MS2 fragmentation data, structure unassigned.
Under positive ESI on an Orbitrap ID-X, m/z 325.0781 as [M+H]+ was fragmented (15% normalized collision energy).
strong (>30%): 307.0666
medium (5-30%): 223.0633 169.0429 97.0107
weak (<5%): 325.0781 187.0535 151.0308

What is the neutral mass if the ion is [M+H]+? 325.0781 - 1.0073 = 324.0708 Da.
formula_candidates=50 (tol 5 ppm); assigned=C15H17ClN2O2S; error=+2.8 ppm; rdbe=8
Here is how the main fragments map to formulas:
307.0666 C15H16ClN2OS+, loss of water (H2O)
223.0633 C11H12ClN2O+, loss of C4H6OS
169.0429 C7H9N2OS+, loss of C8H9ClO
97.0107 C5H5S+, loss of C10H13ClN2O2
Proposed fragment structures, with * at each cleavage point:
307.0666 *C(CCNC(=O)NCc1cccs1)c1cccc(Cl)c1
223.0633 *CNC(=O)NCCC(*)c1cccc(Cl)c1
169.0429 *CNC(=O)NCc1cccs1
97.0107 *Cc1cccs1
This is 1-(3-(3-chlorophenyl)-3-hydroxypropyl)-3-(thiophen-2-ylmethyl)urea (C15H17ClN2O2S): O=C(NCCC(O)c1cccc(Cl)c1)NCc1cccs1
